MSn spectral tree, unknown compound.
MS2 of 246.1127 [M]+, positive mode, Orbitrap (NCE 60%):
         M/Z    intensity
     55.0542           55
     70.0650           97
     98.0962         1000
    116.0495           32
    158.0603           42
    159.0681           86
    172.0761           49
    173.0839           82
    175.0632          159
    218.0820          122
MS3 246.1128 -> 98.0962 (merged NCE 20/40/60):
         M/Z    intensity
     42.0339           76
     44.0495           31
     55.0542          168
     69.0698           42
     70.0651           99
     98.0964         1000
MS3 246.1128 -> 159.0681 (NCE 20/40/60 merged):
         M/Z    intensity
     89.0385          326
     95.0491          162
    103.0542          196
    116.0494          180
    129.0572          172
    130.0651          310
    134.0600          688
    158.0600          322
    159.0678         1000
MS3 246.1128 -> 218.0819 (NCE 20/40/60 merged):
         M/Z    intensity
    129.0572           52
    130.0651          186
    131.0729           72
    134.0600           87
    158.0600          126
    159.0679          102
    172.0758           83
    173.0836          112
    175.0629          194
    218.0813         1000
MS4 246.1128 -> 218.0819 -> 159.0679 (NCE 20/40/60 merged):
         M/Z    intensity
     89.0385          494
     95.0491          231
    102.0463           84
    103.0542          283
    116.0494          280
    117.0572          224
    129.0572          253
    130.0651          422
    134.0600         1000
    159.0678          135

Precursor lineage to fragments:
C14H16NO3+ -(C4H7O2)-> C10H9NO+
C14H16NO3+ -(C2H4)-> C12H12NO3+ -(C2H3O2)-> C10H9NO+
FORMULA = C14H16NO3+
CLASS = Carboxylic acids and derivatives / Amino acids, peptides, and analogues
SMILES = c1cc2c(ccc[n+]2CC(=O)OCC)cc1OC
